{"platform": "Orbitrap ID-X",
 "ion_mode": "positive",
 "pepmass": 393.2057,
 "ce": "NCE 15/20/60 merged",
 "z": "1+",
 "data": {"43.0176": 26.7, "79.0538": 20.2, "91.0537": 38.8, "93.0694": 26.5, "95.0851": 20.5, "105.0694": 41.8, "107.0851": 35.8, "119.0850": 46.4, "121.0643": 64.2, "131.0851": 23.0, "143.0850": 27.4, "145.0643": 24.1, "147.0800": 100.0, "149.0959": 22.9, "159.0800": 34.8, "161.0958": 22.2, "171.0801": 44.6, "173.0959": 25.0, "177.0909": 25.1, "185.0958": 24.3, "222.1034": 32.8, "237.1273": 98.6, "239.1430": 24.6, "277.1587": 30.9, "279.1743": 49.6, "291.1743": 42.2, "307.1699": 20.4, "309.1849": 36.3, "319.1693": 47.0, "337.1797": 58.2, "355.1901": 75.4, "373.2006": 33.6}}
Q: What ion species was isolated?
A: [M+H]+
Q: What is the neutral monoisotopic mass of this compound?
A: 392.1999
Q: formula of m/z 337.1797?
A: C22H25O3+
Q: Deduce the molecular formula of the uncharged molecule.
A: C22H29FO5
Q: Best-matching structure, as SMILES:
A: CC1CC2C3CCC4=CC(=O)C=CC4(C)C3(F)C(O)CC2(C)C1(O)C(=O)CO
